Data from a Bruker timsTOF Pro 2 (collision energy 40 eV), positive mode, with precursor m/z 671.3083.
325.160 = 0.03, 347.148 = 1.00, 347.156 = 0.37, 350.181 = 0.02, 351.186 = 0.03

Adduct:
[2M+Na]+
Suggest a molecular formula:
C18H20N4O2
Note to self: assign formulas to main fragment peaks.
347.148 C18H20N4NaO2+
IHD?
11
